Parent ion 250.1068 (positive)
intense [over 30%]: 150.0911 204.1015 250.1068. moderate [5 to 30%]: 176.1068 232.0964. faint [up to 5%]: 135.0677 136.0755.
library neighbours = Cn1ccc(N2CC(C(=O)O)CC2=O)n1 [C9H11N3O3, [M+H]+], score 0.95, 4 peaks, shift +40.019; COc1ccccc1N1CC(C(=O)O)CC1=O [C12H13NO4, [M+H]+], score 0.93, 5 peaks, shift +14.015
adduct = [M+H]+
candidate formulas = C7H16N5O3P (+1.8 ppm), C13H15NO4 (-2.3 ppm), C8H15F4NO3 (+2.9 ppm), C14H16FNS (+3.1 ppm); 6 CHNOPSFCl formulas within 5 ppm
formula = C13H15NO4
fragments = 232.0964 C13H14NO3+; 204.1015 C12H14NO2+; 176.1068 C11H14NO+; 150.0911 C9H12NO+; 136.0755 C8H10NO+
smiles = COc1ccc(C)cc1N1CC(C(=O)O)CC1=O
instrument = Orbitrap ID-X
collision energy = NCE 20
